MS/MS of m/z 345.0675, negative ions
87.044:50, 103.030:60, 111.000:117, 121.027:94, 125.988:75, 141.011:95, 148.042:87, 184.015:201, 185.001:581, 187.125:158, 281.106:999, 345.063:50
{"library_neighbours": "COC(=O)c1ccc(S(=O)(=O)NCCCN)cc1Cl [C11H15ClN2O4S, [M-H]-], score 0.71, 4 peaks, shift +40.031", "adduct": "[M-H]-", "formula": "C14H19ClN2O4S", "rdbe": "6", "groups": "ester, methoxy, secondary amine, sulfonamide, benzene ring, piperidine, aryl chloride", "smiles": "COC(=O)c1ccc(S(=O)(=O)NCC2CCCNC2)cc1Cl", "instrument": "Bruker timsTOF Pro 2", "collision_energy": "40 eV", "ccs": "183.1"}
